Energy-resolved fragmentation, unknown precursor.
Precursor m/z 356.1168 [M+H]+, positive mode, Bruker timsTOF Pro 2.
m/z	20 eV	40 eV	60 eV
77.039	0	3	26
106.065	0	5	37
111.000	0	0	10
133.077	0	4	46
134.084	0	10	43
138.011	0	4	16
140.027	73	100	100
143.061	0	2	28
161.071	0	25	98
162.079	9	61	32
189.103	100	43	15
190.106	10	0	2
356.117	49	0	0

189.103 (C11H13N2O+) is most intense at low collision energy but is overtaken by 140.027 (C7H7ClN+) at high collision energy.
MS2 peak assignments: 189.103 C11H13N2O+; 161.071 C9H9N2O+; 143.061 C9H7N2+; 140.027 C7H7ClN+; 138.011 C7H5ClN+; 134.084 C8H10N2+; 133.077 C8H9N2+; 111.000 C6H4Cl+. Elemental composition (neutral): C19H18ClN3O2. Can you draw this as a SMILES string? O=C1CCc2ccc(NC3CCN(c4ccccc4Cl)C3=O)cc2N1. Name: 7-{[1-(2-chlorophenyl)-2-oxopyrrolidin-3-yl]amino}-1,2,3,4-tetrahydroquinolin-2-one.
